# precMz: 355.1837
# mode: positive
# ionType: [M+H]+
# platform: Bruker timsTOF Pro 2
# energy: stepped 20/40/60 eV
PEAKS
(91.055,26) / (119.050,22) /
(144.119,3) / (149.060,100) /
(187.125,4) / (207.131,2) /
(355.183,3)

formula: C18H24F2N2O3
fragments: 187.125 C9H16FN2O+, 91.055 C7H7+
diagnostic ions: 91.055 = benzyl/tropylium
rdbe: 7
smiles: CC(NC(=O)NC(C)C1CCC(F)(F)CC1)c1ccc2c(c1)OCO2
